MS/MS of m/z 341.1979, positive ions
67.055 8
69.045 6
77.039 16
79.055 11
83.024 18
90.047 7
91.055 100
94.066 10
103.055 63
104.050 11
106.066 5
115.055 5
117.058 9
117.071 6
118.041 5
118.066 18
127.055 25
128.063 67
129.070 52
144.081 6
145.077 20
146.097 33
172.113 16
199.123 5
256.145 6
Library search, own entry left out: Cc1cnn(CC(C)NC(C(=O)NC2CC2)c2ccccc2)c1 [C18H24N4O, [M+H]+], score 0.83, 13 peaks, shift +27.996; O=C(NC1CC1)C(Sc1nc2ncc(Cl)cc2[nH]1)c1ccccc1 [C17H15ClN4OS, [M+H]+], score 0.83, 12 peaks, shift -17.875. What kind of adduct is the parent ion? [M+H]+. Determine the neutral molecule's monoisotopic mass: 340.1899. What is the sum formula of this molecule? C19H24N4O2. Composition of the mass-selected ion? C19H25N4O2+. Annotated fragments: 146.097 C10H12N+; 145.077 C9H9N2+; 129.070 C10H9+; 128.063 C10H8+; 127.055 C10H7+; 118.066 C8H8N+; 103.055 C8H7+; 91.055 C7H7+. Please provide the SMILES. c1ccccc1C(C(=O)NC1CC1)N1CCCC(c2nc(C)no2)C1. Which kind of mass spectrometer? Bruker timsTOF Pro 2. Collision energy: 60 eV. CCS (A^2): 181.9.
